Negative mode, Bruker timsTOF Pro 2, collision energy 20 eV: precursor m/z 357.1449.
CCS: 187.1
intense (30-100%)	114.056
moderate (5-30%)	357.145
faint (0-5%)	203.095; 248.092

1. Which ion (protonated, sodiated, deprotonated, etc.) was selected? [M-H]-
2. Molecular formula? C19H22N2O5
3. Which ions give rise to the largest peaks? 114.056 C5H8NO2-
4. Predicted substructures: carboxylic acid, amide, benzene ring, pyrrolidine
5. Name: (2R)-1-(2-{4-[(3,5-dimethyl-1,2-oxazol-4-yl)methoxy]phenyl}acetyl)pyrrolidine-2-carboxylic acid
6. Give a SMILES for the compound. O(Cc1c(C)noc1C)c1ccc(CC(=O)N2CCCC2C(=O)O)cc1
